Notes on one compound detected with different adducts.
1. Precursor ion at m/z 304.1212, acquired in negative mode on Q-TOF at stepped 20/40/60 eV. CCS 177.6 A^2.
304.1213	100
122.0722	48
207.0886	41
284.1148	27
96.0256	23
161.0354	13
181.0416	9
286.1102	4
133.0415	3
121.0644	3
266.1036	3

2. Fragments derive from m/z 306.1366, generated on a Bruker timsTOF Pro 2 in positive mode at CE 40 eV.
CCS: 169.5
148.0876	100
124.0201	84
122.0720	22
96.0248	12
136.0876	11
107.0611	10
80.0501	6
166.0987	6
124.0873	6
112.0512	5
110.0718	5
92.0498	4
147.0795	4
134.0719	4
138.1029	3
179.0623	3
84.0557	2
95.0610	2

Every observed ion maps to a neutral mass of 305.1285 from 304.1212 as [M-H]-; 305.1293 from 306.1366 as [M+H]+.
MolecularFormula:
C14H16FN5O2
Write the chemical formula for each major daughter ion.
from the [M-H]- precursor, 284.1148 C14H14N5O2-; 207.0886 C9H11N4O2-; 161.0354 C8H5N2O2-; 122.0722 C6H8N3-; 96.0256 C5H3FN-
Give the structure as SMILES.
Fc1cnccc1C(=O)NCC1CCC(c2nc(C)n[nH]2)O1
